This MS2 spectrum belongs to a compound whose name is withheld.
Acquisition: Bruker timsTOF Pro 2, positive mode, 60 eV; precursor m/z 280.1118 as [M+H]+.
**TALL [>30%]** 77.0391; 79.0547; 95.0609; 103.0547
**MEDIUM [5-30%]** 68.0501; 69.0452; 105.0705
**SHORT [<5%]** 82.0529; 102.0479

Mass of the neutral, [M+H]+ basis: 280.1118 - 1.0073 = 279.1045 Da
10 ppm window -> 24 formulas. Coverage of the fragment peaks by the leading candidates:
C11H11F2N7 +0.4 ppm, 100%
C13H17N3O2S +1.3 ppm, 100%
C8H12F3N7O -3.7 ppm, 100%
C13H14FN3O3 +9.3 ppm, 100%
C13H17N3O2S or C11H11F2N7? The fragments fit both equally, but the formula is C13H17N3O2S (+1.3 ppm, RDBE 7).
Can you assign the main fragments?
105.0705 C8H9+, loss of C5H9N3O2S
103.0547 C8H7+, loss of C5H11N3O2S
95.0609 C5H7N2+, loss of C8H11NO2S
79.0547 C6H7+, loss of C7H11N3O2S
77.0391 C6H5+, loss of C7H13N3O2S; phenyl
Identity: 2-ethyl-N-[2-(1H-pyrazol-4-yl)ethyl]benzene-1-sulfonamide, C13H17N3O2S, structure CCc1ccccc1S(=O)(=O)NCCc1cn[nH]c1.
